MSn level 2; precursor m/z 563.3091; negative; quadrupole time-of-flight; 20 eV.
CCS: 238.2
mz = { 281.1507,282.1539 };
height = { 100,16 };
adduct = [2M-H]-
neutral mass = 282.1580
formula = C14H22N2O4
